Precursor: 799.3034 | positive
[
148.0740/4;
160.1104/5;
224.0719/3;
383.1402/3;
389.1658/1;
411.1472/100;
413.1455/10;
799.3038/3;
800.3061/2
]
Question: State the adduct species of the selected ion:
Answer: [2M+Na]+
Question: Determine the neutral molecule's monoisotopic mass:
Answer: 388.1569
Question: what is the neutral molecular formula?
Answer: C19H24N4O3S
Question: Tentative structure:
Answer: O=C(Cn1cc(-c2ccccc2)nn1)N(C1CCCC1)C1CCS(=O)(=O)C1
Question: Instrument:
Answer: Bruker timsTOF Pro 2
Question: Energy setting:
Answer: stepped 20/40/60 eV
Question: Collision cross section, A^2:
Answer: 273.3
